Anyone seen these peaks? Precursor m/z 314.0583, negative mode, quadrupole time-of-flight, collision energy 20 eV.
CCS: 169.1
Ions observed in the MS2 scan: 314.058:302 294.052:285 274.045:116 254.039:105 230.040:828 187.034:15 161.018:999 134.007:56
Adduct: [M-H]-
Precursor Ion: C13H11F3N3OS-
Neutral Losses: FH (hydrogen fluoride) to 294.052
Formula: C13H12F3N3OS
Rdbe: 8
Groups: amide, pyridine, thiazole, trifluoromethyl
Smiles: O=C(CC(F)(F)F)NC(C)c1nc(-c2ccncc2)cs1
